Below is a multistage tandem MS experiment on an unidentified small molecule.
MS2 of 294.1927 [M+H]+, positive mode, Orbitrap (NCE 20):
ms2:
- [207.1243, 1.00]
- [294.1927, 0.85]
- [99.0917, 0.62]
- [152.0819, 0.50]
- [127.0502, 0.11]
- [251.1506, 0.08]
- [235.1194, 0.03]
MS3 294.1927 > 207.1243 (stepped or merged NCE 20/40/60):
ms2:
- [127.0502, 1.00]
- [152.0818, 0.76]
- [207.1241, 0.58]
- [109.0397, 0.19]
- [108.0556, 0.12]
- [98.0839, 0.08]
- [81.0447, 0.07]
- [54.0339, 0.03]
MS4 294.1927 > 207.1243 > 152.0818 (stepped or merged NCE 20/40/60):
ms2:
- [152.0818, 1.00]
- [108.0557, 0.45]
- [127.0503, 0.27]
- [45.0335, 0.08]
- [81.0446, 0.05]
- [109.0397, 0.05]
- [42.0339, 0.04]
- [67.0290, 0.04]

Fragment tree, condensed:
C14H24N5O2+ -(C4H9NO)-> C10H15N4O+ -(C3H5N)-> C7H10N3O+
Q: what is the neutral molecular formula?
C14H23N5O2
What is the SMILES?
CC(C)NC(=O)CN1CCN(C(=O)c2cn(C)cn2)CC1
